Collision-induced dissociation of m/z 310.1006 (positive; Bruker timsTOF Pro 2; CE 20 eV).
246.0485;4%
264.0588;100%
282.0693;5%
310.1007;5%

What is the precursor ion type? [M+H]+
Neutral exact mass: 309.0925
What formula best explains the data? C14H13F2N3O3
Connectivity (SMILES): CCOC(=O)c1cc(NC(=O)Cc2cccc(F)c2F)[nH]n1
